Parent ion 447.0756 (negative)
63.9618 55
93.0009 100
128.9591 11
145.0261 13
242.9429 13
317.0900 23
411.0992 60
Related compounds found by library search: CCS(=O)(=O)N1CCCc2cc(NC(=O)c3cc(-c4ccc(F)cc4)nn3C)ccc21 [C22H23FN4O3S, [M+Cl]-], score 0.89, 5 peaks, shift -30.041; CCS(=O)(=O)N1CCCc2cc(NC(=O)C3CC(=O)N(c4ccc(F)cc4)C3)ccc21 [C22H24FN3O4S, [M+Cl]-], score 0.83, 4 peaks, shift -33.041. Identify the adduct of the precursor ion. [M+Cl]-. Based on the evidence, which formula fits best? C19H19F3N2O3S. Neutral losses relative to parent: ClH (hydrogen chloride) to 411.0992. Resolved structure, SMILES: CCS(=O)(=O)N1CCCc2cc(NC(=O)c3ccccc3C(F)(F)F)ccc21. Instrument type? Orbitrap ID-X. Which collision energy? merged NCE 15/20/60.
